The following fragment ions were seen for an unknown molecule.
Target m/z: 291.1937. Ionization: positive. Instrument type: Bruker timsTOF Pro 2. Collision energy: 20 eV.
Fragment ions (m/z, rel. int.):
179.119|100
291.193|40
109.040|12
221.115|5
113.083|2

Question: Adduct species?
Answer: [M+H]+
Question: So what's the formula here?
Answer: C14H22N6O
Question: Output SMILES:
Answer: CCC(CC)n1nc(C(=O)N(C)Cc2nnc[nH]2)cc1C
